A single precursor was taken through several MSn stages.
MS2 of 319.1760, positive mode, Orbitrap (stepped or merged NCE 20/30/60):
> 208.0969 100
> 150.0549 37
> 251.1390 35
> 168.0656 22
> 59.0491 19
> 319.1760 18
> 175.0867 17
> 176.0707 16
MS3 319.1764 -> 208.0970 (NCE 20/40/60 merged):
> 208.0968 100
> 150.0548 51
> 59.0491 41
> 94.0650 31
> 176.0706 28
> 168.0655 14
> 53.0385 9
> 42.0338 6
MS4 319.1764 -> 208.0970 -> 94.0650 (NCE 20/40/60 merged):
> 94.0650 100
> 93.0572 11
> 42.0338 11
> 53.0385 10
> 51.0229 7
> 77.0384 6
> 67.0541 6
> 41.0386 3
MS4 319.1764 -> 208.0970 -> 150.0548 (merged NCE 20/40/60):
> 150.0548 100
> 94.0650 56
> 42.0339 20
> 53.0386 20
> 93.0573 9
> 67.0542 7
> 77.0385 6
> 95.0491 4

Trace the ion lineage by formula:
C16H23N4O3+ -(C5H9N3)-> C11H14NO3+ -(C5H6O3)-> C6H8N+
C16H23N4O3+ -(C5H9N3)-> C11H14NO3+ -(C3H6O)-> C8H8NO2+
{"adduct": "[M+H]+", "formula": "C16H22N4O3", "smiles": "c1(C)cc(C)c(C(=O)NCCn2cccn2)c(=O)n1CCOC"}
